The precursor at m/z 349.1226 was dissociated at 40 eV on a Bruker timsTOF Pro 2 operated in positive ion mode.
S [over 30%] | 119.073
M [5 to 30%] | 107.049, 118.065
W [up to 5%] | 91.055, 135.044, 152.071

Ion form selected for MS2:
[M+H]+
What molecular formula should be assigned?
C17H20N2O4S
Annotation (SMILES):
CC(NC(=O)Cc1ccccc1O)c1ccccc1NS(C)(=O)=O
